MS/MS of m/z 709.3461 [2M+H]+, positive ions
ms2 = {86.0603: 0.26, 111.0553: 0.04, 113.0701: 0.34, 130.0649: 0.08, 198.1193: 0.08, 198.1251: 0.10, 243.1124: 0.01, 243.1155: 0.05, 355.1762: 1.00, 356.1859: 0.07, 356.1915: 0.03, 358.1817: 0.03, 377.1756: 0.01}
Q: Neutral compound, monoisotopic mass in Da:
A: 354.1692
Q: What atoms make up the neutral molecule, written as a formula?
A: C19H22N4O3
Q: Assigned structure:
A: CC(C)c1nnc(C2COCCN2C(=O)CCc2ccc(C#N)cc2)o1
Q: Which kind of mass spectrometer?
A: Bruker timsTOF Pro 2
Q: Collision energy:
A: stepped 20/40/60 eV
Q: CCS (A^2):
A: 249.4
